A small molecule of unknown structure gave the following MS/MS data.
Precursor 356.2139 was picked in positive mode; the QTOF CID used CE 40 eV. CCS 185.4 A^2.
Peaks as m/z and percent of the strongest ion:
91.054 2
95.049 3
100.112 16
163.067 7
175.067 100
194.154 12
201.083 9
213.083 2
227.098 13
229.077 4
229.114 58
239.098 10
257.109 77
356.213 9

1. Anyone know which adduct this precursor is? [M+H]+
2. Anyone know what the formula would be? C21H26FN3O
3. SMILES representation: CC1CCN(C(=O)C2CCN(c3nccc4ccc(F)cc34)CC2)CC1
